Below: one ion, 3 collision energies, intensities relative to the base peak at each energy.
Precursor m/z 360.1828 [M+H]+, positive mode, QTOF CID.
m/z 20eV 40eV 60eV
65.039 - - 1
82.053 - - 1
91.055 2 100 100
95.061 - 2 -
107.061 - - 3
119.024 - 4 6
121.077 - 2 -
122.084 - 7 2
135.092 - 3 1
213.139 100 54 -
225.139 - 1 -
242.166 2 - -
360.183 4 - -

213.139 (C14H17N2+) is most intense at low collision energy but is overtaken by 91.055 (C7H7+) at high collision energy.
Q: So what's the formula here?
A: C21H21N5O
Q: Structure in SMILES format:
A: CC1(C)CN(C(=O)c2ccc(C#N)[nH]2)C1c1nccn1Cc1ccccc1
Q: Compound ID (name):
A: 5-[2-(1-benzyl-1H-imidazol-2-yl)-3,3-dimethylazetidine-1-carbonyl]-1H-pyrrole-2-carbonitrile
